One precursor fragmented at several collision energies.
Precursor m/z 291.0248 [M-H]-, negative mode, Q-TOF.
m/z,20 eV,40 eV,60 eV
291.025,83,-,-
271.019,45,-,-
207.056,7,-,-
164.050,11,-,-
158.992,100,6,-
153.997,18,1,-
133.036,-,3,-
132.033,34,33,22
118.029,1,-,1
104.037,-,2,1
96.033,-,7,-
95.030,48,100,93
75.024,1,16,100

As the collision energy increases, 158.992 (C6H4FO2S-) gives way to 75.024 (C6H3-) as the dominant ion.
formula: C13H9FN2O3S
smiles: O=S(=O)(Nc1noc2ccccc12)c1ccccc1F
